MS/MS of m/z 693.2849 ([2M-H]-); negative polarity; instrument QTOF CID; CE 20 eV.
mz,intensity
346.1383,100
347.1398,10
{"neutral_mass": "347.1457", "formula": "C15H20F3N3O3"}
